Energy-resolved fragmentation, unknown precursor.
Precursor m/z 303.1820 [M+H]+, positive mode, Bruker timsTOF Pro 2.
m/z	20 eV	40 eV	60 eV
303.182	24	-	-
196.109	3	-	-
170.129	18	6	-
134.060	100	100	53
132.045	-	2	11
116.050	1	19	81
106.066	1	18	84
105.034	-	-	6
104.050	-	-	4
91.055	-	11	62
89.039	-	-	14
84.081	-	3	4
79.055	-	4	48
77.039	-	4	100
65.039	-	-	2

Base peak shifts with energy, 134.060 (C8H8NO+) first, then 77.039 (C6H5+) at the top of the ramp.
1. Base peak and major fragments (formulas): 170.129 C8H16N3O+; 134.060 C8H8NO+; 132.045 C8H6NO+; 116.050 C8H6N+; 106.066 C7H8N+; 91.055 C7H7+; 89.039 C7H5+; 79.055 C6H7+
2. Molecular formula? C16H22N4O2
3. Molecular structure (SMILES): CNc1ccccc1C(=O)N1CCC(N2CCNC2=O)CC1
